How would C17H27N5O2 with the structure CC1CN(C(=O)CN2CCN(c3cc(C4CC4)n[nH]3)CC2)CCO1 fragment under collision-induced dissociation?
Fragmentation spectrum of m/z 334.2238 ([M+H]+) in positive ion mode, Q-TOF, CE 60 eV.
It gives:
190.1217 999
175.0985 875
134.0716 388
162.1028 331
150.1030 281
82.0651 170
124.0868 156
70.0649 150
189.1142 144
80.0493 116
148.0880 101
122.0716 99
136.0875 99
107.0599 83
120.0558 81
108.0618 81
121.0762 67
205.1457 66
96.0554 65
Ion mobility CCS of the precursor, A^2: 190.2
